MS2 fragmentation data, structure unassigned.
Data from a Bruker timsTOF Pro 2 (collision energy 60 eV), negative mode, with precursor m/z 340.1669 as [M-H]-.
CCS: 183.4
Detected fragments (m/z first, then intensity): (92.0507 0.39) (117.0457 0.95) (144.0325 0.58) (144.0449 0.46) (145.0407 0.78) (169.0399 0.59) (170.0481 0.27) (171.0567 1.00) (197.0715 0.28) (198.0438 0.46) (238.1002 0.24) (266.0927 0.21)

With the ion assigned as [M-H]-, the free molecule has mass 340.1669 + 1.0073 = 341.1742.
Accurate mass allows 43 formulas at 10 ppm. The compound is C19H23N3O3 (+0.7 ppm, 10 rings plus double bonds).
Identify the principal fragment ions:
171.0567 C10H7N2O-, loss of C9H15NO2
169.0399 C10H5N2O-, loss of C9H17NO2
145.0407 C8H5N2O-, loss of C11H17NO2
144.0325 C8H4N2O-, loss of C11H18NO2
117.0457 C7H5N2-, loss of C12H17NO3
In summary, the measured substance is O=C1NC(CC(=O)N(C2CCC2)C2CCC2)C(=O)Nc2ccccc21, of composition C19H23N3O3.
